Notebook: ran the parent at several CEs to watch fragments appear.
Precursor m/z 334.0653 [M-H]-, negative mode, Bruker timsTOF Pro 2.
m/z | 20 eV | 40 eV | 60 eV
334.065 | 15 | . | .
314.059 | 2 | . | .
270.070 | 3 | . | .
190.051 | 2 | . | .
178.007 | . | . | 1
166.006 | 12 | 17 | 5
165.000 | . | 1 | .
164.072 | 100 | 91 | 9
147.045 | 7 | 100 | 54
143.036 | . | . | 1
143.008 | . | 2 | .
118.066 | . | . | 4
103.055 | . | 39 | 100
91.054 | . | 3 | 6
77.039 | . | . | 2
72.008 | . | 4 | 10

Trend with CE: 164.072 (C9H10NO2-) dominant early, 103.055 (C8H7-) dominant late.
{"fragments": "166.006 C8H5ClNO-, 164.072 C9H10NO2-, 147.045 C9H7O2-, 103.055 C8H7-", "formula": "C17H15ClFNO3", "smiles": "O=C(Cc1c(F)cccc1Cl)NC(Cc1ccccc1)C(=O)O"}
